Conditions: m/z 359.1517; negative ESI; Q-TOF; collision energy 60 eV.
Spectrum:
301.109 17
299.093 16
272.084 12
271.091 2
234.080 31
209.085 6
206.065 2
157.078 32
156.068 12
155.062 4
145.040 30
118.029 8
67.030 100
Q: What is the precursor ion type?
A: [M-H]-
Q: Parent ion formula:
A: C21H19N4O2-
Q: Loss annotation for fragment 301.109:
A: C3H6O
Q: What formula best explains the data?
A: C21H20N4O2
Q: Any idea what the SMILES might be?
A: O=C(Nc1ccccc1C(=O)NC1CC1)c1cccc(Cn2ccnc2)c1
